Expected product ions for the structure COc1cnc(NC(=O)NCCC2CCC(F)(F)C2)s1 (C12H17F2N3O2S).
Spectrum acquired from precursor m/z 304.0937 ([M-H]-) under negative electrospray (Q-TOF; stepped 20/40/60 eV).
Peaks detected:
Big peaks (above 30% of base peak): [113.9895 129.0126 289.0706]
Mid-size peaks (5-30%): [80.0021 84.9871 304.0943]
